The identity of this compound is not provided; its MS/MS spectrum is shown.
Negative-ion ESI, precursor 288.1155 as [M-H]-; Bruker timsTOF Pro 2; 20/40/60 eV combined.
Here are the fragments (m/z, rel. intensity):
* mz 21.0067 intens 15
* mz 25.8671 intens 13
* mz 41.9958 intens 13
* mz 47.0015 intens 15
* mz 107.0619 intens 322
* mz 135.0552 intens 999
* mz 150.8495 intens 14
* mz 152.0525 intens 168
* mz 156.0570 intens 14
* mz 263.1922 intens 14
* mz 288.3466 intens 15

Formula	C15H16FN3O2
Smiles	Cc1c(F)cccc1C(=O)NC1(c2ncc[nH]2)CCOC1
